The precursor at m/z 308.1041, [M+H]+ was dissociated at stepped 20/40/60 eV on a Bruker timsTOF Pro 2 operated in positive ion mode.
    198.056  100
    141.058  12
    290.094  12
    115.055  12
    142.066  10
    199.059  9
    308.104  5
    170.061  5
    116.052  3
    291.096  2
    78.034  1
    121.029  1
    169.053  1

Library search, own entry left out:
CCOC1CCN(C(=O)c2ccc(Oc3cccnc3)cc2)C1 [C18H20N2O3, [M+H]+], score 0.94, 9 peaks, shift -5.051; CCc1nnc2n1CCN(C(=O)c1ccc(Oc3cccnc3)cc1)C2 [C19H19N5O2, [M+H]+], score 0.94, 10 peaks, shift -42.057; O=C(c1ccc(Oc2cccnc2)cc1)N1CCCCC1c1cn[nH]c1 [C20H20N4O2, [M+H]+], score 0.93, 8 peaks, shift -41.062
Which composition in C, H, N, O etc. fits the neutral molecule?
C17H13N3O3
Annotated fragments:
290.094 C17H12N3O2+; 198.056 C12H8NO2+; 170.061 C11H8NO+; 142.066 C10H8N+; 141.058 C10H7N+
Compound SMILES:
O=C(Nc1cnccc1O)c1ccc(Oc2cccnc2)cc1
